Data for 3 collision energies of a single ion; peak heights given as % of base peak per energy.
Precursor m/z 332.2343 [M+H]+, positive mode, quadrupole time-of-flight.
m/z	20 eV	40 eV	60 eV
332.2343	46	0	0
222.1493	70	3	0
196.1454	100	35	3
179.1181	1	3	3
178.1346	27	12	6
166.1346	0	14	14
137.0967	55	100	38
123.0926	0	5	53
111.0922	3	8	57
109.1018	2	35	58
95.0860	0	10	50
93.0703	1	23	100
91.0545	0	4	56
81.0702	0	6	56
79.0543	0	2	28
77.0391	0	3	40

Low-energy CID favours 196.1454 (C10H18N3O+), whereas high-energy CID favours 93.0703 (C7H9+).
{"fragments": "222.1493 C13H20NO2+; 196.1454 C10H18N3O+; 178.1346 C10H16N3+; 166.1346 C9H16N3+; 137.0967 C9H13O+; 123.0926 C7H11N2+; 111.0922 C6H11N2+; 109.1018 C8H13+", "formula": "C19H29N3O2", "smiles": "Cc1nn(C)c(C)c1C1OCCC1NC(=O)C=C1CCC(C)CC1", "name": "2-(4-methylcyclohexylidene)-N-[(2R,3S)-2-(1,3,5-trimethyl-1H-pyrazol-4-yl)oxolan-3-yl]acetamide"}
